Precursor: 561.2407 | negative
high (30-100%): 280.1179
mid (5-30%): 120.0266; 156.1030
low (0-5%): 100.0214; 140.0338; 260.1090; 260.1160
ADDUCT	[2M-H]-
NEUTRAL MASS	281.1239
FORMULA	C12H18F3NO3
SMILES	O=C(O)CC1(NC(=O)CCC(F)(F)F)CCCCC1
INSTRUMENT	Bruker timsTOF Pro 2
COLLISION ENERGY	20/40/60 eV combined
CCS	224.3
